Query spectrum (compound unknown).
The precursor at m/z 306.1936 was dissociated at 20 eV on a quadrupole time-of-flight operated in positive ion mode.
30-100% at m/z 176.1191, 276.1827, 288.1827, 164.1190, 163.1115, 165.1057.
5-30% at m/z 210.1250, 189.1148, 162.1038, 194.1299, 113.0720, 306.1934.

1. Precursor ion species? [M+H]+
2. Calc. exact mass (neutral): 305.1852
3. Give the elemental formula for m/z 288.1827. C15H22N5O+
4. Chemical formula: C15H23N5O2
5. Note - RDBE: 7
6. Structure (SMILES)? Cc1nn(C)cc1C1OCCC1NCc1nnc(C(C)C)o1
